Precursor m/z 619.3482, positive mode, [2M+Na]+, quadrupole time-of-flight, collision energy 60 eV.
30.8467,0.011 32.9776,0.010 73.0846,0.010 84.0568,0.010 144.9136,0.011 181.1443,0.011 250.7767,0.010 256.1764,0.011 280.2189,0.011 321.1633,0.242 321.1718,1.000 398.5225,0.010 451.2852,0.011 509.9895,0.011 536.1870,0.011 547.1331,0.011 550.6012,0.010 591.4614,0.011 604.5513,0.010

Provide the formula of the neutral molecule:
C17H22N4O
Write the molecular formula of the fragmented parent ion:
C34H44N8NaO2+
Report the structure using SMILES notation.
Cc1cccc(NC2CCN(C(=O)Cn3cccn3)CC2)c1
